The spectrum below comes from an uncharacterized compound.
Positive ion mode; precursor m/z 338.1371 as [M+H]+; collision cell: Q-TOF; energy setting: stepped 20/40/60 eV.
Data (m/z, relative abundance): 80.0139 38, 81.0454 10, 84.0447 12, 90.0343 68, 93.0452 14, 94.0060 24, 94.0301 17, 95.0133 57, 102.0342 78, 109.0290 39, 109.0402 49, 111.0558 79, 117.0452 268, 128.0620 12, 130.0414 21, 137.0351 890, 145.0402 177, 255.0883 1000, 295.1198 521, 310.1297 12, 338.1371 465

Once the [M+H]+ adduct is accounted for, M = 338.1371 - 1.0073 = 337.1298 Da.
Mass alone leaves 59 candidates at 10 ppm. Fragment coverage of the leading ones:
C14H28NO2PS2 -0.2 ppm, 95%
C16H15N7O2 +3.3 ppm, 100%
C16H23N3OS2 +4.7 ppm, 100%
C14H25FNO3PS +6.4 ppm, 97%
Rather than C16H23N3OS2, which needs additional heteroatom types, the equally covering C16H15N7O2 is selected (+3.3 ppm, RDBE 13).
Formulas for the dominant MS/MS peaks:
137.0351 C6H5N2O2+, loss of C10H11N5
111.0558 C5H7N2O+, loss of C11H9N5O
109.0402 C5H5N2O+, loss of C11H11N5O
102.0342 C7H4N+, loss of C9H12N6O2
90.0343 C6H4N+, loss of C10H12N6O2
80.0139 C4H2NO+, loss of C12H14N6O
It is N-[3-(1-cyclopropyl-1H-1,2,3,4-tetrazol-5-yl)phenyl]-1-methyl-6-oxo-1,6-dihydropyridazine-3-carboxamide, C16H15N7O2; SMILES string Cn1nc(C(=O)Nc2cccc(-c3nnnn3C3CC3)c2)ccc1=O.
